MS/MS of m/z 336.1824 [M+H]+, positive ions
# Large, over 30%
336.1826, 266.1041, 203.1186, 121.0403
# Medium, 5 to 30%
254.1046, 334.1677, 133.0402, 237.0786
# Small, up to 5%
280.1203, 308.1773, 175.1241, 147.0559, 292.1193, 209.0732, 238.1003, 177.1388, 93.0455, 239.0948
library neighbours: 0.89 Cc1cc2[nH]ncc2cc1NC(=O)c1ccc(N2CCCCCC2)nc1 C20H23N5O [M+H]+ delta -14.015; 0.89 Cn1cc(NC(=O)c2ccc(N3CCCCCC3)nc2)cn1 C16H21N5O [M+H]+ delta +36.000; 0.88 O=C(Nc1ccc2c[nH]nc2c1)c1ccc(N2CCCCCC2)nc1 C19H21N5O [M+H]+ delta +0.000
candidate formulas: C16H30FNOS2 (-0.5 ppm), C19H21N5O (+1.5 ppm), C19H29NS2 (+2.9 ppm), C18H26ClN3O (-3.9 ppm); 28 CHNOPSFCl formulas within 10 ppm
formula: C19H21N5O
smiles: O=C(Nc1ccc2[nH]ncc2c1)c1ccc(N2CCCCCC2)nc1
instrument: Bruker timsTOF Pro 2
collision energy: 40 eV
ccs: 190.0
